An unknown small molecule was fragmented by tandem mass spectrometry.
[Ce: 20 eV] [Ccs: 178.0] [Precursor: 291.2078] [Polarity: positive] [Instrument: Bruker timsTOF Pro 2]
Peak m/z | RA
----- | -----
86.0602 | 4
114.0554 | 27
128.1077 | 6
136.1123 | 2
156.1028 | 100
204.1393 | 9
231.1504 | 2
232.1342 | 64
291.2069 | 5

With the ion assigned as [M+H]+, the free molecule has mass 291.2078 - 1.0073 = 290.2005.
Got 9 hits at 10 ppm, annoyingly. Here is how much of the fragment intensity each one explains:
C14H27FN2O3 -0.2 ppm, 64%
C17H26N2O2 +3.8 ppm, 99%
C14H30N2O2S -7.8 ppm, 64%
C10H23FN8O +9.1 ppm, 11%
Result: C17H26N2O2 explains the most MS/MS signal at +3.8 ppm, RDBE 6.
Assign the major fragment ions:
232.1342 C14H18NO2+, loss of C3H9N
204.1393 C13H18NO+, loss of C4H9NO
156.1028 C8H14NO2+, loss of C9H13N
128.1077 C7H14NO+, loss of C10H13NO
114.0554 C5H8NO2+, loss of C12H19N
86.0602 C4H8NO+, loss of C13H19NO
Formula C17H26N2O2 - structure Cc1cc(C)cc(N(C)C(=O)CCCC(=O)NC(C)C)c1.
